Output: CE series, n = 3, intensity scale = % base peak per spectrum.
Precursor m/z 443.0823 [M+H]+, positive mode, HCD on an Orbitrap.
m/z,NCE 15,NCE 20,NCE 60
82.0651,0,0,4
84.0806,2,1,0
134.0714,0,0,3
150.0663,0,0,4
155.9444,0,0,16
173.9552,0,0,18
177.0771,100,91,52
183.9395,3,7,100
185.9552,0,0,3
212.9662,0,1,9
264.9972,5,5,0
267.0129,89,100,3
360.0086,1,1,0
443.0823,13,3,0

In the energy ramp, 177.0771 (C8H9N4O+) starts as the base peak and 183.9395 (C6H3BrNO+) ends as it.
FORMULA	C19H19BrN6O2
SMILES	Cn1cc(-c2cnc(OC3CCN(C(=O)c4cncc(Br)c4)CC3)nc2)cn1
NAME	2-{[1-(5-bromopyridine-3-carbonyl)piperidin-4-yl]oxy}-5-(1-methyl-1H-pyrazol-4-yl)pyrimidine
